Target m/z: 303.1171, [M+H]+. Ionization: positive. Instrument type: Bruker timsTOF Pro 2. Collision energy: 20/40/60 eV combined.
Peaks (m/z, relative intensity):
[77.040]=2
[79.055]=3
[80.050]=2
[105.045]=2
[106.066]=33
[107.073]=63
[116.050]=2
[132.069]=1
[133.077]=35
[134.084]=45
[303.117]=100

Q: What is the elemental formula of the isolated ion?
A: C16H19N2O2S+
Q: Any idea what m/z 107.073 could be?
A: C7H9N+
Q: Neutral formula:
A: C16H18N2O2S
Q: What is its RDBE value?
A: 9
Q: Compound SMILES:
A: Cc1ccc(C)c(S(=O)(=O)Nc2ccc3c(c2)CCN3)c1
